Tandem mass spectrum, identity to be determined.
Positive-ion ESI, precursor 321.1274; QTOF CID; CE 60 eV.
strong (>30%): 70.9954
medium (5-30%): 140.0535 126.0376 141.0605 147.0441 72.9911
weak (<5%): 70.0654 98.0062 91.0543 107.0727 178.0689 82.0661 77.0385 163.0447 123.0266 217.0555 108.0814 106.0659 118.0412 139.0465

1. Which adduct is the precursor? [M+H]+
2. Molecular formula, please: C16H20N2O3S
3. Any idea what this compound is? 2-(4-{[2-(propan-2-yl)-1,3-thiazol-4-yl]methoxy}phenoxy)propanamide
4. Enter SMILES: CC(Oc1ccc(OCc2csc(C(C)C)n2)cc1)C(N)=O
